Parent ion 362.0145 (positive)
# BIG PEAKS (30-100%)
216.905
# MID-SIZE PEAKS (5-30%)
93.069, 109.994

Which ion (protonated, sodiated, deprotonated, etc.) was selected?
[M+H]+
Mass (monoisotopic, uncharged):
361.0080
Give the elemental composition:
C14H17BrClNO3
Best-matching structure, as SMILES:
O=C(NCC1(CO)CCOCC1)c1ccc(Cl)cc1Br
MS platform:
Bruker timsTOF Pro 2
CE:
40 eV
Collision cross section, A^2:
171.2
